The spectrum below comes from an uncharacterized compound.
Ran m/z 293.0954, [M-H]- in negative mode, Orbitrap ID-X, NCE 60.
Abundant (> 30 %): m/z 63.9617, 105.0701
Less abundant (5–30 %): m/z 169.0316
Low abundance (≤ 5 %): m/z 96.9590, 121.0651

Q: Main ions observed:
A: 169.0316 C8H9O2S-, 105.0701 C8H9-, 63.9617 O2S-
Q: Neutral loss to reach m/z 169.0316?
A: C6H8N2O
Q: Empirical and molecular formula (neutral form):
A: C14H18N2O3S
Q: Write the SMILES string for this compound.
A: Cc1ccc(S(=O)(=O)Nc2cc(C(C)C)on2)c(C)c1
